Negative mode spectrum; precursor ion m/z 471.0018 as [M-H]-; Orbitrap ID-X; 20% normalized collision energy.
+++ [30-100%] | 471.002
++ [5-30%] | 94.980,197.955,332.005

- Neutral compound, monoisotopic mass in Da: 472.0092
- Molecular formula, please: C21H17BrN2O4S
- Resolved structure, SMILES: CCOc1cc(C=NNC(=O)c2ccc(Br)cc2)ccc1OC(=O)c1cccs1
